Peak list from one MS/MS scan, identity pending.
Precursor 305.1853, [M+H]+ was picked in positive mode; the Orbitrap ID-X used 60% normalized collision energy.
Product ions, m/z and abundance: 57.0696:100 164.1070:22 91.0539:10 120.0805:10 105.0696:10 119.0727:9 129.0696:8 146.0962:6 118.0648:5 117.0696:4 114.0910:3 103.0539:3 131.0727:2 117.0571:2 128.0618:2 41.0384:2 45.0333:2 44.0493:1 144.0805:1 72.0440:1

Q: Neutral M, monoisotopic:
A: 304.1787
Q: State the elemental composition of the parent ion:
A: C17H25N2O3+
Q: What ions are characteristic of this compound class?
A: 91.0539 = benzyl/tropylium, 57.0696 = butyl cation
Q: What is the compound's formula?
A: C17H24N2O3
Q: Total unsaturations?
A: 7
Q: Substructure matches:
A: amide; benzene ring; morpholine
Q: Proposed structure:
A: CC(C)(C)C(=O)NCC(=O)N1CCOC(c2ccccc2)C1
